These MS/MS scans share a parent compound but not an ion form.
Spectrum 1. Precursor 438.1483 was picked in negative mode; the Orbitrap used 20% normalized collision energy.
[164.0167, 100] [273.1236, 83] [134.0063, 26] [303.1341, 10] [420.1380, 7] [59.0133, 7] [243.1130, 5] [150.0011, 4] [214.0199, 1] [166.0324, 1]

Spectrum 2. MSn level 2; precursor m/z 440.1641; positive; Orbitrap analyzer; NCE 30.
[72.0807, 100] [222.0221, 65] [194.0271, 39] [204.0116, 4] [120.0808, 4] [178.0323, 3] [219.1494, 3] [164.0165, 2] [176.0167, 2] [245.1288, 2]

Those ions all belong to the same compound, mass 439.1556 from 438.1483 as [M-H]-; 439.1568 from 440.1641 as [M+H]+.
MolecularFormula: C23H25N3O4S. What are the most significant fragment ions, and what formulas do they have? from the [M-H]- precursor, 420.1380 C23H22N3O3S-; 303.1341 C16H19N2O4-; 273.1236 C15H17N2O3-; 164.0167 C8H6NOS-; 134.0063 C7H4NS-. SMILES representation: O=C(NC(Cc1ccccc1)C(=O)N1CCCC1)C(O)C(O)c1nc2ccccc2s1.
